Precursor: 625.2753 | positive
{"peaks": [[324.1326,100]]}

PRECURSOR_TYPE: [2M+Na]+. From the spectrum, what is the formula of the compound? C16H19N3O3. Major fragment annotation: 324.1326 C16H19N3NaO3+. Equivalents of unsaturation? 9. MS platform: Bruker timsTOF Pro 2. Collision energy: 20 eV. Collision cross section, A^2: 237.1.
